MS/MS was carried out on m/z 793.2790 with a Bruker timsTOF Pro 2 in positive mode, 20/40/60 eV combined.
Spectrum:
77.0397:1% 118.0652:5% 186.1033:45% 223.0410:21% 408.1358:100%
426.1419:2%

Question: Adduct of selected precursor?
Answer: [2M+Na]+
Question: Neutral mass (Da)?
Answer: 385.1460
Question: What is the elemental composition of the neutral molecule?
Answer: C20H23N3O3S
Question: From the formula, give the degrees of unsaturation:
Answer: 11
Question: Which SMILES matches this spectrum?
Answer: COc1cc(C)c(S(=O)(=O)Nc2c(C)nn(-c3ccccc3)c2C)cc1C
